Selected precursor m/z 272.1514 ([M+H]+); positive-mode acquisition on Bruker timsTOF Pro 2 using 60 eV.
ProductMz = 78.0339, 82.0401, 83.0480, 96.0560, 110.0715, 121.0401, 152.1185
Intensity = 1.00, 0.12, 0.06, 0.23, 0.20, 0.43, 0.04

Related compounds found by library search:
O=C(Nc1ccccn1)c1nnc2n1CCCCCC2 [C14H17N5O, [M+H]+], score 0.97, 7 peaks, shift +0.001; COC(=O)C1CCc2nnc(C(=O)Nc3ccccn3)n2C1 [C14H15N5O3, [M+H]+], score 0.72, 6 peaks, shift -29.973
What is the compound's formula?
C14H17N5O
Fragment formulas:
121.0401 C6H5N2O+, 110.0715 C5H8N3+, 96.0560 C4H6N3+, 82.0401 C3H4N3+, 78.0339 C5H4N+
From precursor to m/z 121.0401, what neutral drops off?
C8H13N3
Propose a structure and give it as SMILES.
CC1(C)CCc2nnc(C(=O)Nc3ccccn3)n2C1
